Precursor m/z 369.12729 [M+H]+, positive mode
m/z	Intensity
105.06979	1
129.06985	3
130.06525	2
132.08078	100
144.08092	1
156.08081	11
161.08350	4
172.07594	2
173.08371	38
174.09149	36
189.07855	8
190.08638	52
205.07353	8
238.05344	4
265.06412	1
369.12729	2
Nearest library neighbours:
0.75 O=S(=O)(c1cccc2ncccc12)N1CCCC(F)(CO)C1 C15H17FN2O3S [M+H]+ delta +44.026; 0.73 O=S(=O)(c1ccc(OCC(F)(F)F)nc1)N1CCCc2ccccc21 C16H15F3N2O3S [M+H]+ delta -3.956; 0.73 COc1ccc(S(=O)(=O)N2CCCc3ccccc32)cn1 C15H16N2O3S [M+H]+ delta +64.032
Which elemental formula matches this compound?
C20H20N2O3S
Annotate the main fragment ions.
238.05344 C11H12NO3S+, 174.09149 C11H12NO+, 173.08371 C11H11NO+, 156.08081 C11H10N+, 132.08078 C9H10N+
Sum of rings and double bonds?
12
Q: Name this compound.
6-(3,4-dihydroisoquinolin-2(1H)-ylsulfonyl)-4,8-dimethylquinolin-2(1H)-one
In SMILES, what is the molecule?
Cc1cc(=O)[nH]c2c(C)cc(S(=O)(=O)N3CCc4ccccc4C3)cc12
Which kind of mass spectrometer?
Orbitrap ID-X
Energy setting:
45% (normalized)
